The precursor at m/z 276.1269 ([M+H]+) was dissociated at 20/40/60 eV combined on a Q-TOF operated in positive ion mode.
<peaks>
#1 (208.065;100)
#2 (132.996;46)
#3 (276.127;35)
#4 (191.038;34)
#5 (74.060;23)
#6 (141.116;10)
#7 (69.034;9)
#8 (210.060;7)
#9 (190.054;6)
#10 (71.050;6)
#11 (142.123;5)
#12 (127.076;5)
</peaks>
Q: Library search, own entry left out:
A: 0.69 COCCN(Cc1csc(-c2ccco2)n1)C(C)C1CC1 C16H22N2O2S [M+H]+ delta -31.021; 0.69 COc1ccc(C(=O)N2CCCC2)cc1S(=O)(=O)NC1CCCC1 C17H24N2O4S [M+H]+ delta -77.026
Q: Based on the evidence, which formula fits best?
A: C12H21NO4S
Q: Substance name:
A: N-cyclopentyl-2-(oxolane-3-sulfonyl)propanamide
Q: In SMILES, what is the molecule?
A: CC(C(=O)NC1CCCC1)S(=O)(=O)C1CCOC1
